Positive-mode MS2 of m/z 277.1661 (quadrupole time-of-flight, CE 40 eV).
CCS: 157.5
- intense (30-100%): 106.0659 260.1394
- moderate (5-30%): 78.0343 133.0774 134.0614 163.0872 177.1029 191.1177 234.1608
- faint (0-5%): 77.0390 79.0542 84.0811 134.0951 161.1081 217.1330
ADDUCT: [M+H]+
FORMULA: C14H20N4O2
SMILES: CCc1cccnc1C(=O)N1CCCN(C(N)=O)CC1
